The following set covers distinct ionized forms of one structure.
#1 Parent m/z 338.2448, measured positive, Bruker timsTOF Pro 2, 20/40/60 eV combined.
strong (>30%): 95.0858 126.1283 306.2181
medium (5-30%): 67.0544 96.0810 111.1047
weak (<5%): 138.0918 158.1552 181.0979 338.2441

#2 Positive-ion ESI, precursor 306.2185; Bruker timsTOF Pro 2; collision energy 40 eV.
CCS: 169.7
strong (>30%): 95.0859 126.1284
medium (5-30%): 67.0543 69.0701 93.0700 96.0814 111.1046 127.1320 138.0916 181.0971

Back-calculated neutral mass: 337.2375 from 338.2448 as [M+H]+, 337.2374 from 306.2185 as [M+H-CH3OH]+.
{"formula": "C18H31N3O3", "fragments": "from the [M+H]+ precursor, 306.2181 C17H28N3O2+; 126.1283 C8H16N+; 96.0810 C6H10N+; 95.0858 C7H11+; 67.0544 C5H7+", "smiles": "COC1(C)CC(N(C)C(=O)NC(C)Cc2c(C)noc2C)C1(C)C"}
